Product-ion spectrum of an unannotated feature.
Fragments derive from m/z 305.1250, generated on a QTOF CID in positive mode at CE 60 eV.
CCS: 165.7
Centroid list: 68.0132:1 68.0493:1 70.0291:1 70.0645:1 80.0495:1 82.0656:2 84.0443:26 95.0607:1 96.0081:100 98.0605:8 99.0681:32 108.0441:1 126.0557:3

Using [M+H]+, the arithmetic 305.1250 - 1.0073 gives 304.1177 Da for M.
Tolerance 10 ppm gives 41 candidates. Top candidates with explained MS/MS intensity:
C14H16N4O4 +1.9 ppm, 100%
C11H17FN4O5 -1.9 ppm, 100%
C12H21N2O5P -3.6 ppm, 100%
C13H21ClN2O4 -4.1 ppm, 100%
Candidate C14H16N4O4 preferred (+1.9 ppm, RDBE 9); candidates such as C11H17FN4O5 achieve the same coverage only with more heteroatom kinds.
Assign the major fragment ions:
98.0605 C5H8NO+, loss of C9H9N3O3
96.0081 C4H2NO2+, loss of C10H15N3O2
84.0443 C4H6NO+, loss of C10H11N3O3
Fragmentation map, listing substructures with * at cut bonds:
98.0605 *C1C(C)OCCN1*
96.0081 *C(=O)c1ccon1
The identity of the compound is CC1OCCN(C(=O)c2ccon2)C1c1nc(C2CC2)no1, formula C14H16N4O4.
